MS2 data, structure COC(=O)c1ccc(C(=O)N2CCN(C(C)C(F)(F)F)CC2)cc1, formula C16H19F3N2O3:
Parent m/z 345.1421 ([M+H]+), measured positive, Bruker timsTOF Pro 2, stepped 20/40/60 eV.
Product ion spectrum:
Major [>30%]: 163.039 | Moderate [5-30%]: 75.023; 77.039; 103.018; 119.013; 120.021; 135.044; 345.143
CCS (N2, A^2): 181.2
